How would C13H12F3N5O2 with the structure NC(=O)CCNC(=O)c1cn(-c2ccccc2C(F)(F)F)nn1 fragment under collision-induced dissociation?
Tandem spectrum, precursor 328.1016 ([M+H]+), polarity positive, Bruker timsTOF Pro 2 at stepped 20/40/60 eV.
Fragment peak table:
strong (>30%): 192.0261 212.0325
medium (5-30%): 144.0258 145.0278 164.0341 166.0473 172.0372 184.0374 193.0586 209.0534 213.0644 269.0635 311.0754
weak (<5%): 72.0445 89.0710 98.0231 125.0173 129.0652 172.0314 241.0582
CCS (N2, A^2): 236.8
